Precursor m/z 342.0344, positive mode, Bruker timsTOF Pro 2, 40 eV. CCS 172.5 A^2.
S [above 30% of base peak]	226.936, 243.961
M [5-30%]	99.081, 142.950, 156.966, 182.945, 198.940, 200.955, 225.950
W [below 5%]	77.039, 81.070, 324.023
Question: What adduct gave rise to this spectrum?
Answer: [M+H]+
Question: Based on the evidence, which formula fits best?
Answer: C14H16BrNO4
Question: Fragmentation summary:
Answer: 243.961 C8H7BrNO3+; 226.936 C8H4BrO3+; 225.950 C8H5BrNO2+; 200.955 C7H6BrO2+; 198.940 C7H4BrO2+; 182.945 C7H4BrO+; 156.966 C6H6Br+; 99.081 C6H11O+
Question: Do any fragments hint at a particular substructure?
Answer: 77.039 = phenyl
Question: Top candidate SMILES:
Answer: CC1(NC(=O)c2cc(Br)cc(C(=O)O)c2)CCCOC1
